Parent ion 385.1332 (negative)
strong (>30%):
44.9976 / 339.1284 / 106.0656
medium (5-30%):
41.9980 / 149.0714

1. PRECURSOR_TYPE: [M+HCOO]-
2. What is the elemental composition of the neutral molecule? C18H20N4OS
3. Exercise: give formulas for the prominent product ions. 339.1284 C18H19N4OS-, 106.0656 C7H8N-, 41.9980 CNO-
4. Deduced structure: Cc1ccccc1NC(=O)NCCc1nc(-c2cccs2)cn1C
5. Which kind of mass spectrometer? Orbitrap ID-X
6. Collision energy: NCE 20
